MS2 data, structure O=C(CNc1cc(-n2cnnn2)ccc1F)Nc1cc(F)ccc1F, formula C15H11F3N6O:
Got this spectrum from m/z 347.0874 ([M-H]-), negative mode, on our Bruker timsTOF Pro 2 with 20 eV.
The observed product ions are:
m/z 128.031; 0.50 "C6H4F2N-" | 136.020; 0.13 | 144.056; 0.16 | 149.039; 0.24 | 150.047; 0.13 | 162.048; 1.00 | 163.032; 0.06 "C8H4FN2O-" | 164.063; 0.04 | 173.040; 0.04 | 190.042; 0.34 | 241.045; 0.03 | 261.050; 0.06 | 299.075; 0.21 | 319.081; 0.52 | 320.079; 0.04 | 347.086; 0.31 "C15H10F3N6O-".
Collision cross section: 193.5
